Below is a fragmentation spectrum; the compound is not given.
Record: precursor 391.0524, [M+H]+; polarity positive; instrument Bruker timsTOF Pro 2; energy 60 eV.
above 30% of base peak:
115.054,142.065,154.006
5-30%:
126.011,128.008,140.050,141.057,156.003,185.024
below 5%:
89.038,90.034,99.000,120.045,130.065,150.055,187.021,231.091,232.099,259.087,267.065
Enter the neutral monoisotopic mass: 390.0441. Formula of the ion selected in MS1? C18H16ClN2O4S+. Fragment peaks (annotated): 154.006 C7H5ClNO+, 142.065 C10H8N+, 140.050 C10H6N+, 126.011 C6H5ClN+. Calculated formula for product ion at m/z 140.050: C10H6N+. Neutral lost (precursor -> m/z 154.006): C11H11NO3S. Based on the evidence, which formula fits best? C18H15ClN2O4S. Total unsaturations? 12. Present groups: ester; methoxy; aniline nitrogen; sulfonamide; benzene ring; pyridine; aryl chloride. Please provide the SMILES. COC(=O)c1cc(NS(=O)(=O)c2cccc3cc(C)cnc23)ccc1Cl.
